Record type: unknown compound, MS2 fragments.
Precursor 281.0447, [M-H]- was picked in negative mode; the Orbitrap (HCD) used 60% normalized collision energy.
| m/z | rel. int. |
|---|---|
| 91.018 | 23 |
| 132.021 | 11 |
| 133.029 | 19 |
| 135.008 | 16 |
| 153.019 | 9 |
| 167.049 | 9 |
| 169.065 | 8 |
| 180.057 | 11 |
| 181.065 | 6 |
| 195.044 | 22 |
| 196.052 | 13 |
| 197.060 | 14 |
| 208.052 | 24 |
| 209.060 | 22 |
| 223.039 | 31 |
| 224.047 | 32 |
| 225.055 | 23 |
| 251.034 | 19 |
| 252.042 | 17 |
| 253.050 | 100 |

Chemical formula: C16H10O5
So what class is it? Phenylpropanoids and polyketides > Isoflavonoids
Compound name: Pseudobaptigenin
Structure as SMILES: O=c1c(-c2ccc3c(c2)OCO3)coc2cc(O)ccc12
